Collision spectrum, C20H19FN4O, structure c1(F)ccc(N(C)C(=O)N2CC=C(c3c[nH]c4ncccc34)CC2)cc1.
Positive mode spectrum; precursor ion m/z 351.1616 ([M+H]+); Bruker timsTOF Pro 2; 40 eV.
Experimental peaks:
Mass:
171.092,351.162,156.069,152.052,124.056,198.103,169.076
Intensity:
100,10,9,9,8,7,4
CCS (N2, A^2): 192.1
